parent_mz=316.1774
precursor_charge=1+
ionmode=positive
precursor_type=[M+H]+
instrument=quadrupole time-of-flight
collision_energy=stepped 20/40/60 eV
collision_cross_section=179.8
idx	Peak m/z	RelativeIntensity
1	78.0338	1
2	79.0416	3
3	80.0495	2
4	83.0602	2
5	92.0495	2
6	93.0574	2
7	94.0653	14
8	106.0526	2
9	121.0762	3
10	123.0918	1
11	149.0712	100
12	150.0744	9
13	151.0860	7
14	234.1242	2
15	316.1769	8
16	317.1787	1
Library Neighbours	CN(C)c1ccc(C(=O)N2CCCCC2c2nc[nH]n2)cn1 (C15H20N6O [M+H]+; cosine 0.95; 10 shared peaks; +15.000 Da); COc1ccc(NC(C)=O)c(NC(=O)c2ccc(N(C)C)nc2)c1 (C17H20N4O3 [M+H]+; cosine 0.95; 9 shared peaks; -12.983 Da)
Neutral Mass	315.1695
Formula	C16H21N5O2
Smiles	CN(C)c1ccc(C(=O)NC2CCOC2c2ccnn2C)cn1
Name	6-(dimethylamino)-N-[(2S,3S)-2-(1-methyl-1H-pyrazol-5-yl)oxolan-3-yl]pyridine-3-carboxamide
